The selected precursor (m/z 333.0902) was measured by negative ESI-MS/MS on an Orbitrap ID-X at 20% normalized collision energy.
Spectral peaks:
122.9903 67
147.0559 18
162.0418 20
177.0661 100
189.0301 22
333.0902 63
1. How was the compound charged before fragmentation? [M-H]-
2. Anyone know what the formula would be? C16H18N2O4S
3. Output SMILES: COc1cc(OC)c(OC)cc1C=NNC(=O)Cc1cccs1
